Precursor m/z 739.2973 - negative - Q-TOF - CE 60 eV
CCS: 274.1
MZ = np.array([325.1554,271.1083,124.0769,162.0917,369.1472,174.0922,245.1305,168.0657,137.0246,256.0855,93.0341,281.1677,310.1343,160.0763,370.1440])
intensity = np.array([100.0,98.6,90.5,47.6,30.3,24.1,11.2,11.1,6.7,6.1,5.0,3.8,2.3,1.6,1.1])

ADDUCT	[2M-H]-
NEUTRAL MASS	370.1529
FORMULA	C20H22N2O5
FRAGMENTS	369.1472 C20H21N2O5-; 325.1554 C19H21N2O3-; 245.1305 C14H17N2O2-; 174.0922 C11H12NO-; 168.0657 C8H10NO3-; 162.0917 C10H12NO-; 137.0246 C7H5O3-; 124.0769 C7H10NO-
GROUPS	carboxylic acid; amide; lactam; benzene ring; furan
SMILES	Cc1ccc(N2CCC(C(=O)N(C)Cc3cc(C(=O)O)c(C)o3)C2=O)cc1
